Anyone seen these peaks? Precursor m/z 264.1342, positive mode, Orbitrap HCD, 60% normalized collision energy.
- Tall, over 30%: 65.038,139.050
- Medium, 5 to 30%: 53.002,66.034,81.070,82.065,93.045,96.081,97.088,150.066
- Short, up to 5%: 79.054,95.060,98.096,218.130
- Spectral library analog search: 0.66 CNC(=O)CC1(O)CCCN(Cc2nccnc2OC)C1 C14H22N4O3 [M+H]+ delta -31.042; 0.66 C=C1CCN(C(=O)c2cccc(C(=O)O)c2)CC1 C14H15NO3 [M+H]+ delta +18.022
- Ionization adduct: [M+H]+
- Possible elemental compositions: C13H17N3O3 (-0.3 ppm), C8H18ClN7O (+3.0 ppm), C7H18N7O2P (+3.7 ppm); 6 CHNOPSFCl formulas within 5 ppm
- Molecular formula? C13H17N3O3
- Assign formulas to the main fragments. 150.066 C7H8N3O+, 97.088 C6H11N+, 96.081 C6H10N+, 93.045 C5H5N2+, 82.065 C5H8N+, 81.070 C6H9+, 65.038 C5H5+, 53.002 C3HO+
- SMILES: Cc1ccc(C(=O)N2CCCC(C)(C(=O)O)C2)nn1
- Substance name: 3-methyl-1-(6-methylpyridazine-3-carbonyl)piperidine-3-carboxylic acid
